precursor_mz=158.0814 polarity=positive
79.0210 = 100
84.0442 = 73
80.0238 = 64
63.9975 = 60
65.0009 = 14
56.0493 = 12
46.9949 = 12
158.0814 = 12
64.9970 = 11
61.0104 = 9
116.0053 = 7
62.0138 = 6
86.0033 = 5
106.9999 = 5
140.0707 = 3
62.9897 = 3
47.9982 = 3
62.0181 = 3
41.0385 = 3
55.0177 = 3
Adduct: [M+H]+
Formula: C7H11NO3
Name: 2-(5-oxopyrrolidin-2-yl)propanoic acid
Smiles: CC(C(=O)O)C1CCC(=O)N1
Instrument: Orbitrap ID-X
Collision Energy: merged NCE 20/30/60
